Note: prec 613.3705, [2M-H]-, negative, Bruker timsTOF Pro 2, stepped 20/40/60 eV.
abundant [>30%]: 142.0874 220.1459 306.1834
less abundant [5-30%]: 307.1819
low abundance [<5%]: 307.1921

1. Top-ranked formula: C16H25N3O3
2. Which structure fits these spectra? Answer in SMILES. Cc1nn(C)c(C)c1C(C)C(=O)N(CC(C)C(=O)O)C1CC1
